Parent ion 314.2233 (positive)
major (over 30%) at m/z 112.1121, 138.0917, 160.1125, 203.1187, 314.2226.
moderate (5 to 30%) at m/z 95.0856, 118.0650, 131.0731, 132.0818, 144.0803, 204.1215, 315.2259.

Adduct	[M+H-H2O]+
Candidate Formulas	C19H29N3O2 (+1.8 ppm), C16H33N3O2S (-8.3 ppm), C17H28F3N3 (+9.2 ppm); 14 CHNOPSFCl formulas within 10 ppm
Formula	C19H29N3O2
Smiles	CN1CCC(CNC(=O)N2CCCC2C(C)(C)O)c2ccccc21
Instrument	Bruker timsTOF Pro 2
Collision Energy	20/40/60 eV combined
Ccs	171.7
